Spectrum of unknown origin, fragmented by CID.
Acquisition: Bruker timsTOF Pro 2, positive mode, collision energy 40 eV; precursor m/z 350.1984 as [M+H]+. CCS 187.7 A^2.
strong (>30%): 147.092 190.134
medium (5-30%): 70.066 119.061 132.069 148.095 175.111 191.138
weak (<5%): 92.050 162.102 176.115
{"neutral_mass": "349.1903", "precursor_ion": "C20H24N5O+", "fragments": "190.134 C11H16N3+; 147.092 C9H11N2+; 132.069 C8H8N2+; 119.061 C7H7N2+; 70.066 C4H8N+", "formula": "C20H23N5O", "rdbe": "12", "groups": "tertiary amine; aniline nitrogen; benzene ring; pyridine; piperazine; pyrimidine", "smiles": "N1(Cc2nc3ccccc3c(=O)n2C)CCN(c2cnccc2C)CC1"}
